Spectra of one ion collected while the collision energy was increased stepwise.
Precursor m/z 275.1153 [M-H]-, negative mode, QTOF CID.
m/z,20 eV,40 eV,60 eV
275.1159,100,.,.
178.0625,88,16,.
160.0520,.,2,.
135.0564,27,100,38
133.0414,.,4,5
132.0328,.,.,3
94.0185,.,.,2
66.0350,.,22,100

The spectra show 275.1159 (C13H15N4O3-) as the strongest signal at low energy, with 66.0350 (C4H4N-) taking its place at high energy.
- What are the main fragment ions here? 178.0625 C8H8N3O2-, 135.0564 C7H7N2O-, 66.0350 C4H4N-
- Give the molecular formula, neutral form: C13H16N4O3
- Proposed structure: N(C(=O)c1cc(=O)[nH]c(C2CC2)n1)C1CC(=O)N(C)C1
